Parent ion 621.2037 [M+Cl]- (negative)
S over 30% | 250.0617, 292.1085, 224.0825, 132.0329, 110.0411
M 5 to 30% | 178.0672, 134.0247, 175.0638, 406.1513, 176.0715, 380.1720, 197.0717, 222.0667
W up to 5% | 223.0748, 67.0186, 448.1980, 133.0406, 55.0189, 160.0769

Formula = C31H31FN6O5
Fragments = 406.1513 C21H20N5O4-; 224.0825 C13H10N3O-; 178.0672 C10H9FNO-; 134.0247 C7H4NO2-; 110.0411 C6H5FN-
Name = Tyrosine kinase inhibitor
Smiles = O=C(NCCN1CCOCC1)c1cc2c(Oc3ccc(NC(=O)C4(C(=O)Nc5ccc(F)cc5)CC4)cc3)ccnc2[nH]1
Instrument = Orbitrap ID-X
Collision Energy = NCE 60%
